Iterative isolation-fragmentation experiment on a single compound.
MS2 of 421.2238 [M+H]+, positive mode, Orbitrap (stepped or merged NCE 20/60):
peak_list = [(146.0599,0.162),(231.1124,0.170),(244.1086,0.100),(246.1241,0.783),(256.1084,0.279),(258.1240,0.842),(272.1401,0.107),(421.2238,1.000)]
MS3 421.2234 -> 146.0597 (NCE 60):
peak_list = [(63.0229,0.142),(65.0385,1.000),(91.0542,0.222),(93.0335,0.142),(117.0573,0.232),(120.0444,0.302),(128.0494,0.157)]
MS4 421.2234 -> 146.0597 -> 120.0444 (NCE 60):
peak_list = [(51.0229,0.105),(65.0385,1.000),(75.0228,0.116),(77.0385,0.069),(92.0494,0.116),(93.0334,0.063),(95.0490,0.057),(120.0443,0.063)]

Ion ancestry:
C24H29N4O3+ -(C15H21N3O2)-> C9H8NO+ -(C2H2)-> C7H6NO+
Formula	C24H28N4O3
Class	Diazinanes / Piperazines
Smiles	COc1cc2nc(C3CC3)nc(N3CCN(c4ccccc4OC)CC3)c2cc1OC
